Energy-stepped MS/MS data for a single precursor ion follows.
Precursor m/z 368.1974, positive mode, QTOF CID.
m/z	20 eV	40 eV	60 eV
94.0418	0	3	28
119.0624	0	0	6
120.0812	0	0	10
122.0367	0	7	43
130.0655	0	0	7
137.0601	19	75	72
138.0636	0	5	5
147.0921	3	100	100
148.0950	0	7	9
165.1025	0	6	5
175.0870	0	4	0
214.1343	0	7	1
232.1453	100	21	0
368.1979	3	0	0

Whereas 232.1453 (C13H18N3O+) is the most intense fragment under gentle conditions, 147.0921 (C9H11N2+) prevails under harsh ones.
- What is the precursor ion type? [M+H]+
- Main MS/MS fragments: 232.1453 C13H18N3O+; 147.0921 C9H11N2+; 137.0601 C8H9O2+; 120.0812 C8H10N+
- Best-fit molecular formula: C21H25N3O3
- Putative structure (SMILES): COc1cc(CN(C(=O)c2cc(N3CCCC3)ccn2)C2CC2)ccc1O
